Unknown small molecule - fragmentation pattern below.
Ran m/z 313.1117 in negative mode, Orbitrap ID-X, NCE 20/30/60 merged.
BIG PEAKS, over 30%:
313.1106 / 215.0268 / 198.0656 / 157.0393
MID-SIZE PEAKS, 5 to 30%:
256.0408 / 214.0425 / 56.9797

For [M-H]- the neutral molecule weighs 313.1117 + 1.0073 = 314.1190.
Of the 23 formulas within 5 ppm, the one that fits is C16H18N4OS (-3.7 ppm, RDBE 10).
Consistent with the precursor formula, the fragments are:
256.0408 C12H8N4OS-, loss of C4H9
157.0393 C9H5N2O-, loss of C7H12N2S
Bond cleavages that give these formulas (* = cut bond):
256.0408 *Nc1nc(C(=O)Nc2cccc3[nH]ccc23)cs1
157.0393 *C(=O)Nc1cccc2[nH]ccc12
Pretty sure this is CC(C)CNc1nc(C(=O)Nc2cccc3[nH]ccc23)cs1 - formula checks out as C16H18N4OS.
